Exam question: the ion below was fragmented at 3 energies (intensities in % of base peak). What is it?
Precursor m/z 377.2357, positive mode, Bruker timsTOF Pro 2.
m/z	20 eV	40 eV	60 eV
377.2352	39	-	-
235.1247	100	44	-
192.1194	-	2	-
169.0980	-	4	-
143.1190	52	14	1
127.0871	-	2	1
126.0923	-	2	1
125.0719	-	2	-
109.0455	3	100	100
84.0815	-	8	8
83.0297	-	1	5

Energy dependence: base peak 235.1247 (C13H16FN2O+) at low CE -> 109.0455 (C7H6F+) at high CE.
How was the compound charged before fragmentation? [M+H]+. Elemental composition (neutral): C20H29FN4O2. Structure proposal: CC(=O)NC1CCCN(C(=O)NC2CCN(Cc3ccc(F)cc3)CC2)C1.
